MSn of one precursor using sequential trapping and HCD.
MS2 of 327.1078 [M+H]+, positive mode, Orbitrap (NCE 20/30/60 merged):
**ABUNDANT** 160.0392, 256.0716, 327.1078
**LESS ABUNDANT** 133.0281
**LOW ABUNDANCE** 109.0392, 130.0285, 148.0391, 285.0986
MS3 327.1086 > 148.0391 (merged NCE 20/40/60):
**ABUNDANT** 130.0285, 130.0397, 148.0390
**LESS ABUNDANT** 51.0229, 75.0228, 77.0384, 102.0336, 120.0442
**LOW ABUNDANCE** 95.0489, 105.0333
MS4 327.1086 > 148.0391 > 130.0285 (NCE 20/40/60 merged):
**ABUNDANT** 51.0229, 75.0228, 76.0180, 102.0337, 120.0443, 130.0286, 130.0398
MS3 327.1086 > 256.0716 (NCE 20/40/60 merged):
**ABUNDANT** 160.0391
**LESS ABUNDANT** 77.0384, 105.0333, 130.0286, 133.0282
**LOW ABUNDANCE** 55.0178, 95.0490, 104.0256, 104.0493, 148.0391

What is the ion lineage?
C16H15N4O4+ -(C8H9N3O2)-> C8H6NO2+ -(H2O)-> C8H4NO+
C16H15N4O4+ -(C3H5NO)-> C13H10N3O3+
Neutral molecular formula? C16H14N4O4
Structure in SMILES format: CC(=O)N1CC(c2nc(CN3C(=O)c4ccccc4C3=O)no2)C1
